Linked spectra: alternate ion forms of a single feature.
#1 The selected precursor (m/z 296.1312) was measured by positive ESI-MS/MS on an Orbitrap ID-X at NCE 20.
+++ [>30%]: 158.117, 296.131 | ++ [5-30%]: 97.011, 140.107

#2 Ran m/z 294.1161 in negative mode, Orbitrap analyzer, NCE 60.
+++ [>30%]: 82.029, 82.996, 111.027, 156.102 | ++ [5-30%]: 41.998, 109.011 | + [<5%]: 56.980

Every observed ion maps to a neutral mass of 295.1239 from 296.1312 as [M+H]+; 295.1234 from 294.1161 as [M-H]-.
FORMULA: C15H21NO3S
FRAGMENTS: from the [M+H]+ precursor, 158.117 C8H16NO2+; 140.107 C8H14NO+; 97.011 C5H5S+
SMILES: O=C(O)CCC1CCN(C(=O)CCc2cccs2)CC1
